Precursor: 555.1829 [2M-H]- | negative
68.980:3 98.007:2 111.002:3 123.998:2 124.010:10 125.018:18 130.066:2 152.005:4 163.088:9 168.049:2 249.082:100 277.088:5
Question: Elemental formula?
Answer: C11H14N6OS
Question: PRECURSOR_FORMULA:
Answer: C22H27N12O2S2-
Question: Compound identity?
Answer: 2-cyclopropyl-N-{[4-(2H-1,2,3,4-tetrazol-5-yl)-1,3-thiazol-2-yl]methyl}propanamide
Question: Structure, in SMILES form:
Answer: CC(C(=O)NCc1nc(-c2nn[nH]n2)cs1)C1CC1
Question: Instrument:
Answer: Bruker timsTOF Pro 2
Question: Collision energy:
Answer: 60 eV
Question: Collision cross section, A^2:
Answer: 231.4
